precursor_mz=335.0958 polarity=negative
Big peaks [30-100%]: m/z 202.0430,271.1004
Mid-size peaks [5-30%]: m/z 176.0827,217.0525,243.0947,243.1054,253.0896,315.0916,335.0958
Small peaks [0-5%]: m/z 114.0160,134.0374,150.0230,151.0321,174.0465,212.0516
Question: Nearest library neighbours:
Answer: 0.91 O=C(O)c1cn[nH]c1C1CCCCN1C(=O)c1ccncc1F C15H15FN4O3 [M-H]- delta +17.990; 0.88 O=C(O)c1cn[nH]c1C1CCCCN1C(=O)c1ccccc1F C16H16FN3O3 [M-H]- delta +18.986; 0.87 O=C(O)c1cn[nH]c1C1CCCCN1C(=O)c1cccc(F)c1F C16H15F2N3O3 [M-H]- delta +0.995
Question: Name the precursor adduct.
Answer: [M-H]-
Question: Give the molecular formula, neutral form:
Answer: C15H14F2N4O3
Question: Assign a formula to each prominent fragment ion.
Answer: 315.0916 C15H12FN4O3-, 271.1004 C14H12FN4O-, 253.0896 C14H10FN4-
Question: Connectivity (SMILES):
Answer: O=C(O)c1cn[nH]c1C1CCCCN1C(=O)c1ncc(F)cc1F
Question: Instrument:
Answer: Bruker timsTOF Pro 2
Question: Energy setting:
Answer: 20 eV
Question: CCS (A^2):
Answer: 242.8
